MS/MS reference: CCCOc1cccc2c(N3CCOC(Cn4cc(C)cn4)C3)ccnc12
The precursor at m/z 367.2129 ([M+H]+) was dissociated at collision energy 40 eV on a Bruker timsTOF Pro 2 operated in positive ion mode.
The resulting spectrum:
94.0659 35 = C6H8N+
95.0621 28 = C5H7N2+
121.0767 999 = C7H9N2+
159.0693 29
187.0873 203 = C11H11N2O+
204.0894 53 = C11H12N2O2+
205.0979 411
211.0874 35 = C13H11N2O+
229.0979 120 = C13H13N2O2+
229.1339 60 = C14H17N2O+
242.1055 31 = C14H14N2O2+
243.1131 41 = C14H15N2O2+
247.1449 505 = C14H19N2O2+
325.1658 59 = C18H21N4O2+
367.2136 135 = C21H27N4O2+
